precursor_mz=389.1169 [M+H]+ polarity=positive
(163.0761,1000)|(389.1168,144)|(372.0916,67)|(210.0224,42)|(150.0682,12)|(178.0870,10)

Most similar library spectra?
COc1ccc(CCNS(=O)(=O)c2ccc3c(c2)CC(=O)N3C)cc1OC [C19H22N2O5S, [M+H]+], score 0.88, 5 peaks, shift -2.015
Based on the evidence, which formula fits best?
C19H20N2O5S
Major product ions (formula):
372.0916 C19H18NO5S+, 210.0224 C9H8NO3S+, 163.0761 C10H11O2+
Annotated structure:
c12cc(CCNS(=O)(=O)c3ccc4c(c3)CCC(=O)N4)ccc1OCCO2
Which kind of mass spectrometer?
Bruker timsTOF Pro 2
CE:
20 eV
CCS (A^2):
185.5
